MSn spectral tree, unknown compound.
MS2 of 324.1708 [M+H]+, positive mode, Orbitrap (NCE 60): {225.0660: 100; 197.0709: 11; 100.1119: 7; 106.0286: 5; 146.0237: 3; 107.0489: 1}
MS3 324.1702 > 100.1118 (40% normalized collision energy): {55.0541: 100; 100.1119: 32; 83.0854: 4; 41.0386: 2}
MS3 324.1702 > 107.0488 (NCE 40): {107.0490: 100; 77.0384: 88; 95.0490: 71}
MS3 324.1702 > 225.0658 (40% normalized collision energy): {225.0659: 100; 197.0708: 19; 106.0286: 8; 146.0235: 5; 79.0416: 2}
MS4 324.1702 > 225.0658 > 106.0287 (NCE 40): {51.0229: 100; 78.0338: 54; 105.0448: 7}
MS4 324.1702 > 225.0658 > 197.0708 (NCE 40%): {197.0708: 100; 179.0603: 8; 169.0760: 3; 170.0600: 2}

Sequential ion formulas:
C19H22N3O2+ -(C13H8N2O2)-> C6H14N+
C19H22N3O2+ -(C12H15N3O)-> C7H7O+
C19H22N3O2+ -(C6H13N)-> C13H9N2O2+ -(C7H5NO)-> C6H4NO+
C19H22N3O2+ -(C6H13N)-> C13H9N2O2+ -(CO)-> C12H9N2O+
Best-fit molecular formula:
C19H21N3O2
Proposed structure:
O=C(Nc1ccccc1C(=O)N1CCCCCC1)c1ccncc1
